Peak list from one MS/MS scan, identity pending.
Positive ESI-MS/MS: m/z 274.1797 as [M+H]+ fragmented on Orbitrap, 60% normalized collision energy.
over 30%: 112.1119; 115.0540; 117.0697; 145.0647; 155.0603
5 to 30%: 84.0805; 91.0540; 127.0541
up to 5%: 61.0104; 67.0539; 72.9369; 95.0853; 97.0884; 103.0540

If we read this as [M+H]+, the neutral should be 274.1797 - 1.0073 = 273.1724 Da.
Mass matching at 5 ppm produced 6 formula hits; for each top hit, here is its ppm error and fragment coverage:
C7H21F2N7O2 -0.2 ppm, 0%
C12H24ClN5 +1.5 ppm, 53%
C17H23NO2 -1.7 ppm, 87%
C10H20FN7O +4.0 ppm, 31%
C10H23N7S -4.2 ppm, 32%
Looks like C17H23NO2 is the answer: fragments fit, -1.7 ppm, RDBE 7.
What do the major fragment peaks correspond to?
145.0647 C10H9O+, loss of C7H15NO
127.0541 C10H7+, loss of C7H17NO2
117.0697 C9H9+, loss of C8H15NO2
115.0540 C9H7+, loss of C8H17NO2
112.1119 C7H14N+, loss of C10H10O2
Fragments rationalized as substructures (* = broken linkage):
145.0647 *C(=O)C1CC1c1ccccc1
117.0697 *C1CC1c1ccccc1
115.0540 *C1CC1c1ccccc1
112.1119 *N1CCCC1C(*)(C)C
Everything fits CC(C)(O)C1CCCN1C(=O)C1CC1c1ccccc1, a C17H23NO2 molecule.
